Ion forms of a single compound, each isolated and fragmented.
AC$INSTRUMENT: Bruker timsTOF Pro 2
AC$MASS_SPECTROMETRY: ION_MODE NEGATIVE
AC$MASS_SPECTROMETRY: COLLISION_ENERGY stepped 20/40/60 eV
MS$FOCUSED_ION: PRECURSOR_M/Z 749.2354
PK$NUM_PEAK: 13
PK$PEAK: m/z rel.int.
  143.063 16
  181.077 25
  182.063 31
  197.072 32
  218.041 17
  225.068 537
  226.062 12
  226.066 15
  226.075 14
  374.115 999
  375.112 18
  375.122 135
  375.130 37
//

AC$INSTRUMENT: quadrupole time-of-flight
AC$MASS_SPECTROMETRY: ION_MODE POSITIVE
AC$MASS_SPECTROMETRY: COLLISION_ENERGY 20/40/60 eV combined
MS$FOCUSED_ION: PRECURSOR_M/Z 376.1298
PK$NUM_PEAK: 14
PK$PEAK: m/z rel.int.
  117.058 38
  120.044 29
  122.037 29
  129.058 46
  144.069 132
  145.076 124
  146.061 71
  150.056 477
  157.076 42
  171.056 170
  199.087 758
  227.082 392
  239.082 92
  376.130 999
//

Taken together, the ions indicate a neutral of 375.1213 from 749.2354 as [2M-H]-, 375.1225 from 376.1298 as [M+H]+.
Deduce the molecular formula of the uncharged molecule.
C21H17N3O4
Main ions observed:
from the [M+H]+ precursor, 227.082 C13H11N2O2+; 199.087 C12H11N2O+; 171.056 C10H7N2O+; 150.056 C8H8NO2+; 144.069 C9H8N2+
Proposed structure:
O=C(Nc1cccc2cnccc12)C1CC(=O)N(c2ccc3c(c2)OCO3)C1
